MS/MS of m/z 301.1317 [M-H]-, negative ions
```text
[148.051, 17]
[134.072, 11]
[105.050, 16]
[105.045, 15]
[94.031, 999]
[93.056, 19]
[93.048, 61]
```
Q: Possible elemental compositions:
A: C14H26Cl2F2 (+3.4 ppm), C15H18N4O3 (+3.6 ppm), C10H24F2N4S2 (-6.8 ppm), C12H22N4O3S (-7.6 ppm), C14H22O7 (+8.0 ppm); 32 CHNOPSFCl formulas within 10 ppm
Q: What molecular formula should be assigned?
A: C15H18N4O3
Q: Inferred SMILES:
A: COC1CC(c2ncc[nH]2)N(C(=O)COc2cccnc2)C1
Q: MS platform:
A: Bruker timsTOF Pro 2
Q: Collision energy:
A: 40 eV
Q: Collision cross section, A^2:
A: 169.4
